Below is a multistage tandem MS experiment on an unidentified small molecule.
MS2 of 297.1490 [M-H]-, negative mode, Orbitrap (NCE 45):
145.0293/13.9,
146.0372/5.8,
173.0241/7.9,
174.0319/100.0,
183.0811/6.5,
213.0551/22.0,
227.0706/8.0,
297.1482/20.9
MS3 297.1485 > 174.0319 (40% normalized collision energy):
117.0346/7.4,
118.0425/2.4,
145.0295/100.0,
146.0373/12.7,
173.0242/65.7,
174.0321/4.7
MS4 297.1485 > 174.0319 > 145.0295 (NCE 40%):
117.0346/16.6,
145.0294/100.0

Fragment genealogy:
C19H21O3- -(C9H15)-> C10H6O3- -(CHO)-> C9H5O2-
FORMULA	C19H22O3
CLASS	Lipids and lipid-like molecules > Prenol lipids > Terpene lactones
NP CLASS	Shikimates and Phenylpropanoids; Coumarins; Simple coumarins
NAME	8-geranylumbelliferone
SMILES	CC(C)=CCCC(C)=CCc1c(O)ccc2ccc(=O)oc12
